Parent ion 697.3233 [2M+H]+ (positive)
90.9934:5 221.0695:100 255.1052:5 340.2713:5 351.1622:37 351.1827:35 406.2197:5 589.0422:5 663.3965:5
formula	C20H20N4O2
fragments	221.0695 C14H9N2O+
smiles	N#Cc1ccc(Nc2cccc(C(=O)N3CCC(CC(N)=O)C3)c2)cc1
name	2-(1-{3-[(4-cyanophenyl)amino]benzoyl}pyrrolidin-3-yl)acetamide
instrument	Bruker timsTOF Pro 2
collision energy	stepped 20/40/60 eV
ccs	242.2
